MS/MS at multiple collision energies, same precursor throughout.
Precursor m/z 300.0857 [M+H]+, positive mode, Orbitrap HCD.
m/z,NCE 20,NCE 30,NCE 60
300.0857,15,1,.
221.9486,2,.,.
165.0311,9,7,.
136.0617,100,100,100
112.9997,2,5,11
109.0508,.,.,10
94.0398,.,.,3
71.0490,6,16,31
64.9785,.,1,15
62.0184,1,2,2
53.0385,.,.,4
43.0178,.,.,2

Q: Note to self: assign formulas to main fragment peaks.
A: 136.0617 C5H6N5+, 112.9997 CH6O4P+, 71.0490 C4H7O+, 64.9785 H2O2P+
Q: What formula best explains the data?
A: C10H14N5O4P
Q: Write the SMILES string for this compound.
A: c12nc(N)ncc1ncn2CC1(OCP(=O)(O)O)CC1
Q: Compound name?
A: Besifovir
